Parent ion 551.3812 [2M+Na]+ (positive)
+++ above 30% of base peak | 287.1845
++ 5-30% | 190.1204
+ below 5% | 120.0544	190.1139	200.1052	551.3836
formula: C14H24N4O
groups: alcohol; tertiary amine; piperidine; prenyl
smiles: CC(C)=CCN1CCCC(O)(Cc2nncn2C)C1
instrument: Bruker timsTOF Pro 2
collision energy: 20/40/60 eV combined
ccs: 237.9
